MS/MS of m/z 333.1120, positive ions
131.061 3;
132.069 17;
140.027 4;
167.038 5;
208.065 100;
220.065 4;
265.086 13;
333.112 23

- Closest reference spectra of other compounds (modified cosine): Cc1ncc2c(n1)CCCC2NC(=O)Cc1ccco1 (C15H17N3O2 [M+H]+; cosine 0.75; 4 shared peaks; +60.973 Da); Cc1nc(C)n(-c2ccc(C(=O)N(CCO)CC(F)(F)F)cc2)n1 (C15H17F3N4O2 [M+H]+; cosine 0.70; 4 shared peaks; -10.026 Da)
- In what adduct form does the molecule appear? [M+H]+
- So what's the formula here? C16H17ClN4O2
- Main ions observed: 265.086 C12H14ClN4O+; 220.065 C11H11ClN3+; 208.065 C10H11ClN3+
- Key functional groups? amide, benzene ring, pyrazole, aryl chloride
- Resolved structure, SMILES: C(NC(=O)C1CC1)C(=O)Nc1cc(C)nn1-c1cccc(Cl)c1
- MS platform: Bruker timsTOF Pro 2
- Collision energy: 20/40/60 eV combined
- Collision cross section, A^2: 174.9
